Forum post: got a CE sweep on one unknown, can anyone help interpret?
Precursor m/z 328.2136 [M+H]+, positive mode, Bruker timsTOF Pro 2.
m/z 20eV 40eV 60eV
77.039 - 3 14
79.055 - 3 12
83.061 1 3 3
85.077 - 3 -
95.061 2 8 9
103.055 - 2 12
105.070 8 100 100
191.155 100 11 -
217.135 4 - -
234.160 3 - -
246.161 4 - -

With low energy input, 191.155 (C12H19N2+) is the prominent product ion; with high energy input, 105.070 (C8H9+) is.
fragments: 191.155 C12H19N2+, 105.070 C8H9+, 103.055 C8H7+, 79.055 C6H7+, 77.039 C6H5+
formula: C18H25N5O
smiles: n1[nH]cc(CNC(=O)N2CCN(Cc3ccccc3C)CC2)c1C
